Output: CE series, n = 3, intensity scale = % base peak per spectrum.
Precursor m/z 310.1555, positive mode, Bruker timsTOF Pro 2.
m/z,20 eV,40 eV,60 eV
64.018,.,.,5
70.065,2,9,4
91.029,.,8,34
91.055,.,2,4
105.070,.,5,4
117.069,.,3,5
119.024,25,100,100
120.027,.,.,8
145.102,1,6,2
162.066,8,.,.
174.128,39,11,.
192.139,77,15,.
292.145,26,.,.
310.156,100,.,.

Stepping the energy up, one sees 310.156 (C18H20N3O2+) lose its lead to 119.024 (C6H3N2O+).
Question: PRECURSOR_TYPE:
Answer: [M+H]+
Question: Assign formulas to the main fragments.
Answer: 292.145 C18H18N3O+; 192.139 C12H18NO+; 174.128 C12H16N+; 119.024 C6H3N2O+; 91.029 C5H3N2+
Question: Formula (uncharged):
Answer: C18H19N3O2
Question: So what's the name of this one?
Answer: 4-[(3R,4R)-3-(hydroxymethyl)-4-phenylpiperidine-1-carbonyl]-1H-pyrrole-2-carbonitrile
Question: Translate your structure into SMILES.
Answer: c1(C(=O)N2CCC(c3ccccc3)C(CO)C2)c[nH]c(C#N)c1
